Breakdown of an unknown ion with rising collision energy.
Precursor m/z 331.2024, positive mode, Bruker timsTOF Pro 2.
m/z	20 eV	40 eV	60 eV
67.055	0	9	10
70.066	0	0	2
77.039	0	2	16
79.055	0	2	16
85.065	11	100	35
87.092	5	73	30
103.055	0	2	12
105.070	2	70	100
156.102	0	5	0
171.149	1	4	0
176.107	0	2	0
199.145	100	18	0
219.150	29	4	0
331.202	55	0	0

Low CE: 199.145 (C10H19N2O2+) most intense. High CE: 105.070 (C8H9+) most intense.
Question: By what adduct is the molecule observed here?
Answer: [M+H]+
Question: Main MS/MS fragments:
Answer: 219.150 C13H19N2O+, 199.145 C10H19N2O2+, 105.070 C8H9+, 103.055 C8H7+, 87.092 C4H11N2+, 85.065 C5H9O+, 79.055 C6H7+, 77.039 C6H5+
Question: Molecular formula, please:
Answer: C19H26N2O3
Question: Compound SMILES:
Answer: Cc1ccc(CC(=O)N2CCN(C(=O)C3CCCCO3)CC2)cc1
Question: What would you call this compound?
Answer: 2-(4-methylphenyl)-1-[4-(oxane-2-carbonyl)piperazin-1-yl]ethan-1-one
